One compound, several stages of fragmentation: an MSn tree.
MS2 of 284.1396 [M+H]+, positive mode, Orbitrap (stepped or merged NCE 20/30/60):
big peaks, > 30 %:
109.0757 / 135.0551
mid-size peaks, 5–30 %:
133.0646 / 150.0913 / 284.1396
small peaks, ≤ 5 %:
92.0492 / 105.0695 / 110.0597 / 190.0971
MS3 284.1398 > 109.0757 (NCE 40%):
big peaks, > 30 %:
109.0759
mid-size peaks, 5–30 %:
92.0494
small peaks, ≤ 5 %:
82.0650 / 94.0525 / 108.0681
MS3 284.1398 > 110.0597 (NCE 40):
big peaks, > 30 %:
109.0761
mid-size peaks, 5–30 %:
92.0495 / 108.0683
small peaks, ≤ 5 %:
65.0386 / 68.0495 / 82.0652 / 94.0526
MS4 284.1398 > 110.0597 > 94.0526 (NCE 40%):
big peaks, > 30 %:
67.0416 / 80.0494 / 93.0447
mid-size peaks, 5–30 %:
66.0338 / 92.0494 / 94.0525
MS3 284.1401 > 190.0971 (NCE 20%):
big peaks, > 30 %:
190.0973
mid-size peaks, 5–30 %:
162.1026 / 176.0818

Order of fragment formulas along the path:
C16H18N3O2+ -(C10H9NO2)-> C6H9N2+
C16H18N3O2+ -(C6H6O)-> C10H12N3O+
{"formula": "C16H17N3O2", "smiles": "Cc1cnccc1NC(=O)NC1c2ccccc2CC1O"}
